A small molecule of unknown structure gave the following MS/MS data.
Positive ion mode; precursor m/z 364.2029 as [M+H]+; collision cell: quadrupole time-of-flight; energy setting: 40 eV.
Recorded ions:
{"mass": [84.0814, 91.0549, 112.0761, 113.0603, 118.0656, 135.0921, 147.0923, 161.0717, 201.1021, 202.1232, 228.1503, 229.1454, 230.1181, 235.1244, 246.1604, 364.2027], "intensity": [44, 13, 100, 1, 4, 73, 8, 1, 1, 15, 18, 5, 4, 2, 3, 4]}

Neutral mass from [M+H]+: 364.2029 - 1.0073 = 363.1956 Da.
A 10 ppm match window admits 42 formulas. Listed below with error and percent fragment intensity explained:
C19H26FN3O3 -0.5 ppm, 98%
C22H25N3O2 +2.6 ppm, 98%
C12H23F2N9O2 +3.7 ppm, 100%
C19H29N3O2S -6.7 ppm, 98%
Tie-break: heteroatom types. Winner C22H25N3O2 (+2.6 ppm, RDBE 12); runner-up C12H23F2N9O2 needs more element kinds.
Candidate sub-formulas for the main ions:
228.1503 C14H18N3+, loss of C8H8O2
202.1232 C13H16NO+, loss of C9H10N2O
135.0921 C8H11N2+, loss of C14H15NO2
112.0761 C6H10NO+, loss of C16H16N2O
84.0814 C5H10N+, loss of C17H16N2O2; tetrahydropyridinium (piperidine type)
Candidate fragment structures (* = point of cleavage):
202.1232 *C1CCCN(C(=O)Cc2ccccc2)C1
135.0921 *Nc1cc2c(cn1)CCC2
84.0814 *C1CCCN(*)C1
The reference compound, O=C(Nc1cc2c(cn1)CCC2)C1CCCN(C(=O)Cc2ccccc2)C1, has the formula C22H25N3O2.
